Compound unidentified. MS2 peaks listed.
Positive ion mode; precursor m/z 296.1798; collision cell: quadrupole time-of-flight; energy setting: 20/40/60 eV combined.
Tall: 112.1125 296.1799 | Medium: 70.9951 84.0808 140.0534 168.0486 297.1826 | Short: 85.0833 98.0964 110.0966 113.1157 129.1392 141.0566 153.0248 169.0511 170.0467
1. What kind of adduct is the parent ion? [M+H]+
2. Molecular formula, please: C15H25N3OS
3. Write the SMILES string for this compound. C(NC(=O)Cc1csc(C(C)C)n1)C1CCCN1CC
